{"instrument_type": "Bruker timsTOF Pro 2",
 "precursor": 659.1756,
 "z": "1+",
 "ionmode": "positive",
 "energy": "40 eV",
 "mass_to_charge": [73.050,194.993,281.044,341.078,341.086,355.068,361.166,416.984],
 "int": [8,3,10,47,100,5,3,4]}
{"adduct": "[2M+Na]+", "neutral_mass": "318.0928", "formula": "C15H12F2N4O2", "groups": "amide; benzene ring; pyrazole; aryl fluoride", "smiles": "Cc1cc(CNC(=O)c2c[nH]nc2-c2c(F)cccc2F)no1"}
